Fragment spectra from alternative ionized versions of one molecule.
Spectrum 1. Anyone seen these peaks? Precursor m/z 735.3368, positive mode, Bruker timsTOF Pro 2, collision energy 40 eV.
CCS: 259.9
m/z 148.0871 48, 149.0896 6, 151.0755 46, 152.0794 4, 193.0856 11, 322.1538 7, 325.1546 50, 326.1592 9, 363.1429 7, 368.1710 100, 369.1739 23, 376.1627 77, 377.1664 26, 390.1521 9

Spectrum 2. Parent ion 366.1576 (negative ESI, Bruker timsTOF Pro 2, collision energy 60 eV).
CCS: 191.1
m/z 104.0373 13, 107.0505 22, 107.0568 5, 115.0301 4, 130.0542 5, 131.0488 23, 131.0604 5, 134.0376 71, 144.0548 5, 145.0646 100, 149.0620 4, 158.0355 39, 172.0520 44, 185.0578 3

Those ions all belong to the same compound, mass 367.1648 from 735.3368 as [2M+H]+, 367.1649 from 366.1576 as [M-H]-.
1. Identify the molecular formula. C19H21N5O3
2. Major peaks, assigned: from the [M-H]- precursor, 149.0620 C9H9O2-; 145.0646 C10H9O-; 144.0548 C8H6N3-; 131.0488 C9H7O-; 107.0505 C7H7O-
3. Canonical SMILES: COc1ccc(CCC(=O)Nc2cccc(-n3nnnc3C)c2)cc1OC
